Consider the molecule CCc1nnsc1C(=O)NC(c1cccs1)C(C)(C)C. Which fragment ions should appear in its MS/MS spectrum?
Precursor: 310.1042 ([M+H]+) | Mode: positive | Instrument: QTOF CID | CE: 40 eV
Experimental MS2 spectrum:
- MAJOR (>30%): 97.012, 111.027, 115.033, 153.074
- MODERATE (5-30%): 119.086, 125.043, 158.039
